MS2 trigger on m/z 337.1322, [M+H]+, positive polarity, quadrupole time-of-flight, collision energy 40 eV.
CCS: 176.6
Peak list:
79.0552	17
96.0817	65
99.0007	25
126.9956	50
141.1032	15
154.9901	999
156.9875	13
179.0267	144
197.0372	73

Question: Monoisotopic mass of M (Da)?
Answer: 336.1241
Question: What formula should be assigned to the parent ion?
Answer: C17H22ClN2O3+
Question: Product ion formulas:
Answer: 197.0372 C10H10ClO2+, 179.0267 C10H8ClO+, 154.9901 C7H4ClO2+, 126.9956 C6H4ClO+, 96.0817 C6H10N+
Question: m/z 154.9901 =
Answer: C7H4ClO2+
Question: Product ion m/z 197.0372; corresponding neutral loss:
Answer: C7H12N2O
Question: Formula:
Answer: C17H21ClN2O3
Question: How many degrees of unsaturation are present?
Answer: 8
Question: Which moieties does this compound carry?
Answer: amide, benzene ring, pyrrolidine, aryl chloride
Question: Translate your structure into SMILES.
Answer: CC(C)Oc1ccc(Cl)cc1C(=O)N1C2CCC1(C(N)=O)CC2
